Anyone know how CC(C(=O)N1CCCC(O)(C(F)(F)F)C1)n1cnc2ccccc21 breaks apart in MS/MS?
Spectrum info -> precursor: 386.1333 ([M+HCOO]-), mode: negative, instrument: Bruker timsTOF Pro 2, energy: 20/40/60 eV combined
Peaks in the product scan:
| mz | Rel. Int. | Annotation |
| ----- | ----- | ----- |
| 117.0455 | 863 | C7H5N2- |
| 270.1254 | 999 | C15H16N3O2- |
| 340.1275 | 318 | C16H17F3N3O2- |
Collision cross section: 179.8
